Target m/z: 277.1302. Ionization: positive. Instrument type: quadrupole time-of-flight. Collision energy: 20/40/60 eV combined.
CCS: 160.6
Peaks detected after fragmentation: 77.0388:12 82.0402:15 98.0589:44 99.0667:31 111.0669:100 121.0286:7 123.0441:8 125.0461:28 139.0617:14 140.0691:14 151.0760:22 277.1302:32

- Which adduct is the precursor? [M+H]+
- m/z 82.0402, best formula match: C3H4N3+
- Which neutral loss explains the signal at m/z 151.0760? C4H6N4O
- Diagnostic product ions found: 77.0388 = phenyl
- Based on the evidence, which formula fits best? C13H16N4O3
- Structure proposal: c1(OCC)ccccc1OCC(=O)Nc1n[nH]c(C)n1
- Which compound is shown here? 2-(2-ethoxyphenoxy)-N-(5-methyl-1H-1,2,4-triazol-3-yl)acetamide
